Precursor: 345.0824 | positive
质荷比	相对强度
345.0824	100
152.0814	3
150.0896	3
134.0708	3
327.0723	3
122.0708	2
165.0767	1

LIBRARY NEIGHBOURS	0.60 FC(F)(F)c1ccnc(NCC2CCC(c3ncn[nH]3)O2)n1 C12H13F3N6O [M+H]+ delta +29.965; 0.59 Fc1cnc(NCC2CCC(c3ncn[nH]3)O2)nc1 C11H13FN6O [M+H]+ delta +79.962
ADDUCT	[M+H]+
NEUTRAL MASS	344.0755
CANDIDATE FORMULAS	C13H14F2N4O3S (-1.0 ppm), C12H18F2O7S (+2.9 ppm), C12H13FN4O7 (-5.0 ppm); 54 CHNOPSFCl formulas within 5 ppm
FORMULA	C13H14F2N4O3S
PRECURSOR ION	C13H15F2N4O3S+
FRAGMENTS	152.0814 C7H10N3O+; 150.0896 C7H10N4+
GROUPS	sulfonamide, benzene ring, aryl fluoride
NAME	2,4-difluoro-N-{[(2R,5S)-5-(1H-1,2,4-triazol-5-yl)oxolan-2-yl]methyl}benzene-1-sulfonamide
SMILES	O=S(=O)(NCC1CCC(c2ncn[nH]2)O1)c1ccc(F)cc1F
INSTRUMENT	Orbitrap ID-X
COLLISION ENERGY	NCE 15
